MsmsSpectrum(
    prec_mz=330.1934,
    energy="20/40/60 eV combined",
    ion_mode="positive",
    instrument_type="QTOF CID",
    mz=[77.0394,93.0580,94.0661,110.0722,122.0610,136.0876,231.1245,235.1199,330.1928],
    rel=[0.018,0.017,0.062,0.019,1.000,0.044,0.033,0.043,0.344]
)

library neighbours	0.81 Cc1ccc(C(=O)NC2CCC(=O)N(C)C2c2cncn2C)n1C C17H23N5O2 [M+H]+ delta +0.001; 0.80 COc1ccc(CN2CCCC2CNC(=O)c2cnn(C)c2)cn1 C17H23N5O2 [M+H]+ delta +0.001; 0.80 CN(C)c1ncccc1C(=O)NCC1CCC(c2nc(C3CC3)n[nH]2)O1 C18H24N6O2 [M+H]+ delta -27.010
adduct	[M+H]+
neutral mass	329.1852
candidate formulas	C9H25ClFN9O (+2.0 ppm), C17H23N5O2 (+2.9 ppm), C22H23N3 (-9.3 ppm); 25 CHNOPSFCl formulas within 10 ppm
formula	C17H23N5O2
fragments	136.0876 C7H10N3+, 122.0610 C7H8NO+, 94.0661 C6H8N+
smiles	COC1CC(c2nnc3n2CCC3)N(C(=O)c2c(C)ccn2C)C1
